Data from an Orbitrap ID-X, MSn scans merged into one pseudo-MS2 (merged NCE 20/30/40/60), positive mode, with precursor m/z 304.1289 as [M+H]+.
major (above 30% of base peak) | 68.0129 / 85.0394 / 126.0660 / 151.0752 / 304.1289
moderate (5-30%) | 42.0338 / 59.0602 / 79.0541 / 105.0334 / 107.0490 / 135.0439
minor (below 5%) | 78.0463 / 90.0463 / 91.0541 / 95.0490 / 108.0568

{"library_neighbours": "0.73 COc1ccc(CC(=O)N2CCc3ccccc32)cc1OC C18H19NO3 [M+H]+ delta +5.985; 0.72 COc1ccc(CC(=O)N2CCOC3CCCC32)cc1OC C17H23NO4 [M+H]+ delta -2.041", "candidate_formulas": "C13H19F2N3OS (-0.2 ppm), C15H17N3O4 (-0.9 ppm), C11H21F3NO3P (+1.7 ppm), C9H18N7O3P (+2.5 ppm), C16H18FN3S (+3.6 ppm); 16 CHNOPSFCl formulas within 5 ppm", "formula": "C15H17N3O4", "smiles": "COc1cc(NC(=O)Cc2ccc(OC)c(OC)c2)ncn1"}
